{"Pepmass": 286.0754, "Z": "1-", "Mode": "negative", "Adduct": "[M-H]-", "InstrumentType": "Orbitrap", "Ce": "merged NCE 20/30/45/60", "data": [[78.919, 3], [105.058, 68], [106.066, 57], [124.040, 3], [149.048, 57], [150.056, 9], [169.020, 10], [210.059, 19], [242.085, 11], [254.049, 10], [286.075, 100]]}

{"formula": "C12H17NO5S", "smiles": "c1(C(=O)O)ccc(NS(=O)(=O)CC(C)OC)cc1C"}
